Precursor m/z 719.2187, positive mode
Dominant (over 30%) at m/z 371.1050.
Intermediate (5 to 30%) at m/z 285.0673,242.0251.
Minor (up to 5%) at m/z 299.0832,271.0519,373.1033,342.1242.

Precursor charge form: [2M+Na]+
Formula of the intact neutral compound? C17H20N2O4S
SMILES: Cc1ccc(C(=O)N2CCCC(NS(=O)(=O)c3ccccc3)C2)o1
Identify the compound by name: N-[1-(5-methylfuran-2-carbonyl)piperidin-3-yl]benzenesulfonamide
Instrument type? Bruker timsTOF Pro 2
Energy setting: 60 eV
Collision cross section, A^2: 254.6
